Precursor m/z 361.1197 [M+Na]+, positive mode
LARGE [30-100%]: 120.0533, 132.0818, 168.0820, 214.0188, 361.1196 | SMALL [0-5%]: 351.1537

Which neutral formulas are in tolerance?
C16H22N2O4S (+1.3 ppm), C19H19ClN4 (+1.9 ppm), C16H19FN2O5 (+7.9 ppm), C12H18N8O2S (+9.3 ppm); 65 CHNOPSFCl formulas within 10 ppm
Formula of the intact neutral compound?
C16H22N2O4S
Proposed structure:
CC1CN(S(=O)(=O)N2CCCC(C(=O)O)C2)Cc2ccccc21
Instrument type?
Bruker timsTOF Pro 2
Collision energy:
40 eV
CCS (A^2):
182.9
